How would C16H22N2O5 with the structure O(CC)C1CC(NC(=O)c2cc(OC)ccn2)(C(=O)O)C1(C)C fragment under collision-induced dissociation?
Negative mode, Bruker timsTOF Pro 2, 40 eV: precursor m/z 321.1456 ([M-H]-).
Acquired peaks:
strong (>30%): 147.020 [C7H3N2O2-] 201.064
medium (5-30%): 94.067 [C6H8N-] 148.077 [C9H10NO-] 150.054 161.037 [C8H5N2O2-] 162.044 [C8H6N2O2-] 164.070 177.064 203.083 [C11H11N2O2-] 215.083 [C12H11N2O2-] 217.098 [C12H13N2O2-] 231.114 [C13H15N2O2-]
weak (<5%): 108.044 [C6H6NO-] 148.031 173.035 [C9H5N2O2-] 177.071 204.107 215.078 261.124 [C14H17N2O3-]
